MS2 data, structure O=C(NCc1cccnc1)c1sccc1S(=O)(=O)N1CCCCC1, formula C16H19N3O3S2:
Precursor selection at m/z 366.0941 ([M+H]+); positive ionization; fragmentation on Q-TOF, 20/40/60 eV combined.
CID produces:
| m/z | rel. int. |
|---|---|
| 366.0952 | 999 |
| 281.0054 | 227 |
| 92.0507 | 210 |
| 258.0260 | 174 |
| 174.9522 | 166 |
| 83.0740 | 66 |
| 84.0820 | 51 |
| 107.0611 | 50 |
| 201.9633 | 44 |
| 98.0616 | 28 |
| 86.0975 | 25 |
Collision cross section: 184.4
